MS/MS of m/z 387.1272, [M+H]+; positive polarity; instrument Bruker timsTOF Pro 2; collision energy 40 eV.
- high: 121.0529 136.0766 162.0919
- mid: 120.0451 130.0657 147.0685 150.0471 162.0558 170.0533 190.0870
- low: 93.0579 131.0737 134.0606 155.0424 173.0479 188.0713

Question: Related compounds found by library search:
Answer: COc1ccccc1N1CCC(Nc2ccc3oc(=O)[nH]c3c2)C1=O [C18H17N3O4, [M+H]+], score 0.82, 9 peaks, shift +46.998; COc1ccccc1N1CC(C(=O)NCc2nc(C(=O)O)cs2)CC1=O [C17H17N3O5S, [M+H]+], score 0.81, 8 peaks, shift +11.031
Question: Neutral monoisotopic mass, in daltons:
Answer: 386.1190
Question: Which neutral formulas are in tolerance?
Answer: C19H16F2N4O3 (+2.3 ppm), C19H24F2O2S2 (+3.5 ppm), C17H16ClFN8 (+7.4 ppm), C10H23F4N4O3PS (+9.0 ppm); 148 CHNOPSFCl formulas within 10 ppm
Question: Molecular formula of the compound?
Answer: C19H16F2N4O3
Question: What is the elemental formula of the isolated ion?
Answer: C19H17F2N4O3+
Question: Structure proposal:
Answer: COc1ccccc1N1CC(c2nc(-c3ccc(C(F)F)nc3)no2)CC1=O
